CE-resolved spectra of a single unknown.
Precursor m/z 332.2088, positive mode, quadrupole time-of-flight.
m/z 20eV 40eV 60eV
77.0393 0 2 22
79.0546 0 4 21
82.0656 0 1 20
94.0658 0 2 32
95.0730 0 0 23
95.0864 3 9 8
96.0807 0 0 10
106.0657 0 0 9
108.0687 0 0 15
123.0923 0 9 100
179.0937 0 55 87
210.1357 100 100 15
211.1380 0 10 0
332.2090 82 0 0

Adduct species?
[M+H]+
Chemical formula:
C17H25N5O2
Assigned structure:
CNC(=O)c1nc(C2CCN(C(=O)C3CC3C3CCC3)CC2)n[nH]1
